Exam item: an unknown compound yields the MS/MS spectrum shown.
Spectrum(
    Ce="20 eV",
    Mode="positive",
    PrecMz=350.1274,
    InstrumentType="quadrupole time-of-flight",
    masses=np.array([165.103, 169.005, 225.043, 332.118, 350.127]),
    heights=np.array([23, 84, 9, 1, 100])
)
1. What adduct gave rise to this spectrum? [M+H]+
2. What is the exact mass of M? 349.1193
3. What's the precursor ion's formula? C17H21ClN3O3+
4. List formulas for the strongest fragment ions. 169.005 C8H6ClO2+, 165.103 C9H13N2O+
5. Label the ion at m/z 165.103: C9H13N2O+
6. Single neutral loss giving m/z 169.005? C9H15N3O
7. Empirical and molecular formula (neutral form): C17H20ClN3O3
8. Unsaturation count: 9
9. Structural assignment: COc1ccc(Cl)cc1C(=O)NC1CCC(Cc2nnc(C)o2)C1
10. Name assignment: 5-chloro-2-methoxy-N-[(1S,3R)-3-[(5-methyl-1,3,4-oxadiazol-2-yl)methyl]cyclopentyl]benzamide
